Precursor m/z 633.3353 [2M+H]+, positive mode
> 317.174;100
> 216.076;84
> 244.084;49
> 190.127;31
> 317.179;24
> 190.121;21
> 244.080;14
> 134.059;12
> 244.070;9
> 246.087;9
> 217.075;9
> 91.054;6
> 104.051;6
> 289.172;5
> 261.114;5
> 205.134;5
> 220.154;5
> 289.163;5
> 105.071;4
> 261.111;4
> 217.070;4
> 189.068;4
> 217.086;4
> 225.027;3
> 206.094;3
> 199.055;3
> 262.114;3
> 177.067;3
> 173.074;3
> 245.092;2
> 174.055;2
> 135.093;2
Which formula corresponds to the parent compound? C15H20N6O2
Predicted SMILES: c1cc(C(=O)NC(C)CC)ccc1CNC(=O)Cn1cnnn1
MS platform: Bruker timsTOF Pro 2
Which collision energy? 40 eV
CCS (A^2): 236.9
